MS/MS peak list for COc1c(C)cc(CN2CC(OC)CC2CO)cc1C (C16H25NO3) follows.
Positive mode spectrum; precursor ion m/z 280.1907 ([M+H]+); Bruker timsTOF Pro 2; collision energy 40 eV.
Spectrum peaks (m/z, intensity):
**Tall (over 30%)** 149.097 [C10H13O+]
**Medium (5 to 30%)** 105.071 [C8H9+]; 134.073 [C9H10O+]
**Short (up to 5%)** 79.055 [C6H7+]; 91.055 [C7H7+]; 133.066 [C9H9O+]
Collision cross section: 168.0
